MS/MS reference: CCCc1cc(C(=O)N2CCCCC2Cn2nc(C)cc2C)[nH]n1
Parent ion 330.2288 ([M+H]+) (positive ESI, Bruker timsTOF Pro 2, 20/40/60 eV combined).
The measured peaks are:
- big peaks: 137.072; 234.161
- mid-size peaks: 98.097; 330.229
- small peaks: 108.032
CCS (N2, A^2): 185.2
